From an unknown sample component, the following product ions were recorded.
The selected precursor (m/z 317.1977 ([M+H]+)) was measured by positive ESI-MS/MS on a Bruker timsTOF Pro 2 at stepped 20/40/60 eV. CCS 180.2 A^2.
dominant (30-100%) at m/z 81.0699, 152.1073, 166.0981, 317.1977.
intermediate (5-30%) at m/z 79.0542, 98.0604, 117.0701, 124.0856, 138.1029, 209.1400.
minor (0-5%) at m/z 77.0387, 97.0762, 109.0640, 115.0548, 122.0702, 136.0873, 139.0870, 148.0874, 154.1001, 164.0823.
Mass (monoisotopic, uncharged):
316.1899
Which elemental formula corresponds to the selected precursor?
C17H25N4O2+
Fragmentation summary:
209.1400 C10H17N4O+; 166.0981 C8H12N3O+; 152.1073 C9H14NO+; 98.0604 C5H8NO+; 81.0699 C6H9+
Give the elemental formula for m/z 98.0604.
C5H8NO+
Precursor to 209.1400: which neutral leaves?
C7H8O
Top-ranked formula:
C17H24N4O2
Index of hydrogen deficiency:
8
Detected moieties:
amide, aniline nitrogen, morpholine, pyrimidine
Structure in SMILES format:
C1=CCC(C(=O)N2CCOC(c3ccnc(N(C)C)n3)C2)CC1
